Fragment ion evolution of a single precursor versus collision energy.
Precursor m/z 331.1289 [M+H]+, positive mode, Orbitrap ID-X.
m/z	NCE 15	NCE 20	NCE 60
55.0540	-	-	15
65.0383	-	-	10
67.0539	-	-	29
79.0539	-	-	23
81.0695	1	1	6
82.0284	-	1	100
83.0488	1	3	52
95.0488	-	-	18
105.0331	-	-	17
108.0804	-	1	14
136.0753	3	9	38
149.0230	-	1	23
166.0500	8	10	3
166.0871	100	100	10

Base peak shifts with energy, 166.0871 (C9H12NO2+) first, then 82.0284 (C4H4NO+) at the top of the ramp.
Q: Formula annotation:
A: C17H18N2O5
Q: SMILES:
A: Cc1cc(C2(NC(=O)c3cccc(C(=O)O)c3)CCOCC2)on1
